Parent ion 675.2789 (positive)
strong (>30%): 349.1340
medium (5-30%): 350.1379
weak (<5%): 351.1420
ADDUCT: [2M+Na]+
FORMULA: C16H20F2N2O3
PRECURSOR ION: C32H40F4N4NaO6+
INSTRUMENT: Bruker timsTOF Pro 2
COLLISION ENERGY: 40 eV
CCS: 243.2
